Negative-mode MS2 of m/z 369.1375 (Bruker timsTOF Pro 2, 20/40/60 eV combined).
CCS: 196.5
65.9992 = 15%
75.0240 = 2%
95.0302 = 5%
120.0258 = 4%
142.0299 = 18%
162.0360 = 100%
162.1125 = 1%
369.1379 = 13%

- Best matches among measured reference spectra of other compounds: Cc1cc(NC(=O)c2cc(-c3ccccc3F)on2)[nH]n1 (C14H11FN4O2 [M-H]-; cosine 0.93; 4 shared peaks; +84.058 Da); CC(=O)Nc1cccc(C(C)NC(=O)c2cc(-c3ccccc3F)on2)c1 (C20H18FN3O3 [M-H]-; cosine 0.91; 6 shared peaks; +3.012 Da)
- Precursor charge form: [M-H]-
- What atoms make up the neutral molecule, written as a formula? C19H19FN4O3
- Can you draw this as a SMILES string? c1ccc(F)c(-c2cc(CNC(=O)c3n[nH]c4c3CC(C)OC4C)no2)c1
